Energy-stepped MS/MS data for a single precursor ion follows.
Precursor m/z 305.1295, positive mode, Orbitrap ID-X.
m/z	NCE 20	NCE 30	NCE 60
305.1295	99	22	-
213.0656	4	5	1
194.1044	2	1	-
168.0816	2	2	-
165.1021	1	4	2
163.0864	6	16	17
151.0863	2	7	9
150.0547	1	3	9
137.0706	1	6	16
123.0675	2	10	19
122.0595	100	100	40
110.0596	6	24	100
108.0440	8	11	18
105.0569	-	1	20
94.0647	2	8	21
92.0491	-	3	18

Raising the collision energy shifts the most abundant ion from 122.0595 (C7H8NO+) to 110.0596 (C6H8NO+).
adduct: [M+H]+
fragments: 163.0864 C9H11N2O+, 137.0706 C7H9N2O+, 123.0675 C7H9NO+, 122.0595 C7H8NO+, 110.0596 C6H8NO+, 108.0440 C6H6NO+, 105.0569 C7H7N+, 94.0647 C6H8N+
formula: C16H17FN2O3
smiles: COc1ncccc1CN(C)C(=O)COc1ccc(F)cc1
name: 2-(4-FLUOROPHENOXY)-N-[(2-METHOXYPYRIDIN-3-YL)METHYL]-N-METHYLACETAMIDE
